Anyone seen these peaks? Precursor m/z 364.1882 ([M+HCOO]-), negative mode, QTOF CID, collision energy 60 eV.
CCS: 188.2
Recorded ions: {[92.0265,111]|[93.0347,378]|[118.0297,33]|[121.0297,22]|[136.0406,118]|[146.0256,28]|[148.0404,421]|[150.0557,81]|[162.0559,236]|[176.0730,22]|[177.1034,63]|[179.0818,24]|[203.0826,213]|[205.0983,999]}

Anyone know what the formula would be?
C17H25N3O3
Identify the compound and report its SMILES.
c1c(O)cccc1C(=O)N1CCN(C(=O)NCC(C)(C)C)CC1
